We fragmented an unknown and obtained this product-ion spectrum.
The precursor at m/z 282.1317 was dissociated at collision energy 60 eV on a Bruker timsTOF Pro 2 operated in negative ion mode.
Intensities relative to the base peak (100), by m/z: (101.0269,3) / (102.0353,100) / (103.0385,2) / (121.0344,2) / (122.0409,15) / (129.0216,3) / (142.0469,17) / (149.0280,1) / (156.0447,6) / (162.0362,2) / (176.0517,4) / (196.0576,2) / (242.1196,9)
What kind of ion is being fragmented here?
[M-H]-
What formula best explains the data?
C15H19F2NO2
Give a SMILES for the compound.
CC(C(=O)Nc1cccc(C(F)F)c1)C1CCOCC1
